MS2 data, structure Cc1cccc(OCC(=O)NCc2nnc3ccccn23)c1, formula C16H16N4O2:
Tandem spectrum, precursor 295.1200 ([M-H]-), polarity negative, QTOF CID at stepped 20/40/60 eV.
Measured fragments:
Big peaks: 107.051 [C7H7O-]	118.042 [C6H4N3-]. Mid-size peaks: 237.114 [C14H13N4-]	172.041	295.117. Small peaks: 92.026	172.036.
